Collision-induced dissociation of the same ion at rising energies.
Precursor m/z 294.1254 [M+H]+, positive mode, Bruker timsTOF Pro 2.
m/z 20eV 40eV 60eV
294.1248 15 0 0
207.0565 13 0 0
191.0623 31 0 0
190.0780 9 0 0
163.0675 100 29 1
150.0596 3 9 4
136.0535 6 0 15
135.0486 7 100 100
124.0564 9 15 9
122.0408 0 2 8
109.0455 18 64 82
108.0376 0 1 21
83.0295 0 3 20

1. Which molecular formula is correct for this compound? C14H16FN3O3
2. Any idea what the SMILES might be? CCCNC(=O)Cn1c(Cc2ccc(F)cc2)noc1=O
